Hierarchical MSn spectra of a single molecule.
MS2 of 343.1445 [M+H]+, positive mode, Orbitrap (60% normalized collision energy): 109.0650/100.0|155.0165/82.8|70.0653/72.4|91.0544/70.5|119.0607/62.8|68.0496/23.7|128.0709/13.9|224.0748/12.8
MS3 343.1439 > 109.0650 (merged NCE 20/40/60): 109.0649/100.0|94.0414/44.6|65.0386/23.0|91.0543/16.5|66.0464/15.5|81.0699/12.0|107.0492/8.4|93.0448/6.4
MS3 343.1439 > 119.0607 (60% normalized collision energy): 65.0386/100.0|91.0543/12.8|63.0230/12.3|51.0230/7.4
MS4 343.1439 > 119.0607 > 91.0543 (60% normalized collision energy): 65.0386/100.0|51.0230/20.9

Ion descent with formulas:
C14H23N4O4S+ -(C7H16N2O4S)-> C7H7N2+ -(N2)-> C7H7+
Formula: C14H22N4O4S
Class: Carboxylic acids and derivatives / Amino acids, peptides, and analogues
Name: Tame
Smiles: O=S(=O)(NC(CCCN=C(N)N)C(=O)OC)c1ccc(C)cc1
